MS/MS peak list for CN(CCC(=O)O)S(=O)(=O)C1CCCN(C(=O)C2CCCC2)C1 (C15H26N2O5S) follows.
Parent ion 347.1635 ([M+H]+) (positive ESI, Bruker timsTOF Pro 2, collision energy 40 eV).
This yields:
69.0707 9
84.0813 100
104.0711 4
180.1391 13
Collision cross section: 176.3
